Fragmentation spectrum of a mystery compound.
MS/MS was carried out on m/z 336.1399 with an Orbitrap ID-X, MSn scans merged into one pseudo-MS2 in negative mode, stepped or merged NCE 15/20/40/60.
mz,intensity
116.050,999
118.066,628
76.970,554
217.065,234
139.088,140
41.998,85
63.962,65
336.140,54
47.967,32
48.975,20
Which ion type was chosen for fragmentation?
[M-H]-
Give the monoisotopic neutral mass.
337.1460
Ion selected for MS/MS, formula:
C16H22N3O3S-
Which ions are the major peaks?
217.065 C8H13N2O3S-, 139.088 C7H11N2O-, 118.066 C8H8N-, 116.050 C8H6N-, 76.970 CHO2S-, 63.962 O2S-, 47.967 OS-, 41.998 CNO-
Neutral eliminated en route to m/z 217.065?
C8H9N
What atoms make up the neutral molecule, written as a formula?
C16H23N3O3S
Unsaturation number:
7
Does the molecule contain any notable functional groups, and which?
sulfonamide; urea; benzene ring; piperidine
Give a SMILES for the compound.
CS(=O)(=O)NCC1CCCCN1C(=O)N1CCc2ccccc21
